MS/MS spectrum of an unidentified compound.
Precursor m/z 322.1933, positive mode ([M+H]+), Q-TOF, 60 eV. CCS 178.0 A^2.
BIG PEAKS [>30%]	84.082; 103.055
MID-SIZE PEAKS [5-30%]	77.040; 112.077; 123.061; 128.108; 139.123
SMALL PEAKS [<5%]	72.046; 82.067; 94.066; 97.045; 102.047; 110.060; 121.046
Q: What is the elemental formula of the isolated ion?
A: C17H25FN3O2+
Q: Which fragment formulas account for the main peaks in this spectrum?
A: 139.123 C8H15N2+; 128.108 C7H14NO+; 123.061 C8H8F+; 112.077 C6H10NO+; 84.082 C5H10N+; 82.067 C5H8N+
Q: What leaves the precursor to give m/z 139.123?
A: C9H10FNO2
Q: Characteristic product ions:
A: 84.082 = tetrahydropyridinium (piperidine type)
Q: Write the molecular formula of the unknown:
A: C17H24FN3O2
Q: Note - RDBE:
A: 7
Q: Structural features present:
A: amide, urea, benzene ring, piperidine, aryl fluoride
Q: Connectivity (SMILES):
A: C1(C(=O)NCC)CCCN(C(=O)NC(C)c2cccc(F)c2)C1
